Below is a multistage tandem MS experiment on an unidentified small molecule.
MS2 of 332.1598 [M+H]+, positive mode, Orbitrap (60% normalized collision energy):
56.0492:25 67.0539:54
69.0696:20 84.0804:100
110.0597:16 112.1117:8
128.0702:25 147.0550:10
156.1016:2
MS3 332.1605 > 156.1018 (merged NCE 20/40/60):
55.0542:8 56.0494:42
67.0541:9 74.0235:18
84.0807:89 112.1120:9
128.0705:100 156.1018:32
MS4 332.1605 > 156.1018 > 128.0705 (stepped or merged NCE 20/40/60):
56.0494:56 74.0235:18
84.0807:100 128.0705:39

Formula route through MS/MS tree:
C17H22N3O4+ -(C9H8N2O2)-> C8H14NO2+ -(C2H4)-> C6H10NO2+
What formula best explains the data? C17H21N3O4. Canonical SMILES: c1cc(-c2noc(N3CCC(C(=O)OCC)CC3)n2)ccc1OC.
